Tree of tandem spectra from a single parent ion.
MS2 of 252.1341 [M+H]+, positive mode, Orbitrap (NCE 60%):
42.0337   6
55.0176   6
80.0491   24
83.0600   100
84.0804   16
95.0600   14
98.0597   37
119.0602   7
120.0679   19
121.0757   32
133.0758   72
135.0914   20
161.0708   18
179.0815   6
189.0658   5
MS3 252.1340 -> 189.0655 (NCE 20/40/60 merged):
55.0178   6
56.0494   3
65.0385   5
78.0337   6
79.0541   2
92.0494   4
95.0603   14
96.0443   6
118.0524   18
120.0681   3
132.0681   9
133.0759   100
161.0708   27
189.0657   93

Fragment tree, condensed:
C12H18N3O3+ -(C2H9NO)-> C10H9N2O2+
Q: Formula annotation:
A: C12H17N3O3
Q: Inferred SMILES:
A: CCN1C(=O)CCC(C(=O)O)C1c1nccn1C
